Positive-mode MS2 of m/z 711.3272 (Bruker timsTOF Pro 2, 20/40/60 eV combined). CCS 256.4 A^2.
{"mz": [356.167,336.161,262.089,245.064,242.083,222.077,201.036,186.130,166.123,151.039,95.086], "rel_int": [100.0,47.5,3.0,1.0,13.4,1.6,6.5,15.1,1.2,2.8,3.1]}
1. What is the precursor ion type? [2M+H]+
2. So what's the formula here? C18H23F2NO4
3. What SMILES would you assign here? COc1cccc(C(=O)N2CCOC3(CCCCC3)C2)c1OC(F)F
